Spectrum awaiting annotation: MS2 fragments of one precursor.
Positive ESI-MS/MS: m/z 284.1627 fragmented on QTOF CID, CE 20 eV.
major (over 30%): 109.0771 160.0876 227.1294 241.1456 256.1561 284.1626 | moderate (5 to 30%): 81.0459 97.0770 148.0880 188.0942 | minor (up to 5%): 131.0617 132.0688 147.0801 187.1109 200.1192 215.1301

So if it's [M+H]+, the molecule itself is 284.1627 - 1.0073 = 283.1554 Da.
My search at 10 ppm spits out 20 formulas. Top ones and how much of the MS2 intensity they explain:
C11H18FN7O -0.9 ppm, 99%
C14H17N7 +3.1 ppm, 100%
C10H22FN3O5 +3.8 ppm, 59%
C13H21N3O4 +7.8 ppm, 85%
C11H23F2N3OS +8.6 ppm, 64%
Candidate C14H17N7 preferred (+3.1 ppm, RDBE 10); candidates such as C11H18FN7O achieve the same coverage only with more heteroatom kinds.
Given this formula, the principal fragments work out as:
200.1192 C12H14N3+, loss of C2H4N4
188.0942 C9H10N5+, loss of C5H8N2
109.0771 C6H9N2+, loss of C8H9N5
97.0770 C5H9N2+, loss of C9H9N5
81.0459 C4H5N2+, loss of C10H13N5
Here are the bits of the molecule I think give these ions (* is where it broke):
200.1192 *c1cccc(NCc2cnn(CC)c2)c1
188.0942 *CNc1cccc(-c2nnnn2C)c1
109.0771 *Cc1cnn(CC)c1
97.0770 *c1cnn(CC)c1
This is N-[(1-ethyl-1H-pyrazol-4-yl)methyl]-3-(1-methyl-1H-1,2,3,4-tetrazol-5-yl)aniline (C14H17N7): CCn1cc(CNc2cccc(-c3nnnn3C)c2)cn1
